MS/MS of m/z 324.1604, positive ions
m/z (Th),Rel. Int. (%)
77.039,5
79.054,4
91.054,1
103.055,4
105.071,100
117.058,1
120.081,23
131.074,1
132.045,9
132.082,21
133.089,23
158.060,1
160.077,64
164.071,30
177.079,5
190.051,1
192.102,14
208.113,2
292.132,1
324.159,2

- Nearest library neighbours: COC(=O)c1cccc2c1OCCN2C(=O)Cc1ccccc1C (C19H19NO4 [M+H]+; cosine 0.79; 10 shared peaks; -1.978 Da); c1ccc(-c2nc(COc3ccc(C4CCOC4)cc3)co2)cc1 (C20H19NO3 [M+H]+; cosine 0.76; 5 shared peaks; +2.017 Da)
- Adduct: [M+H]+
- Formula: C20H21NO3
- Formula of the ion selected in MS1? C20H22NO3+
- Which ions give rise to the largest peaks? 164.071 C9H10NO2+; 160.077 C10H10NO+; 133.089 C9H11N+; 120.081 C8H10N+; 105.071 C8H9+
- Functional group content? ester; amide; methoxy; benzene ring
- SMILES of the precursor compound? COC(=O)c1cccc2c1CCCN2C(=O)Cc1ccc(C)cc1
- Which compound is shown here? methyl 1-[2-(4-methylphenyl)acetyl]-1,2,3,4-tetrahydroquinoline-5-carboxylate
- Instrument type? Bruker timsTOF Pro 2
- Which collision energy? 40 eV
- CCS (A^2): 180.4
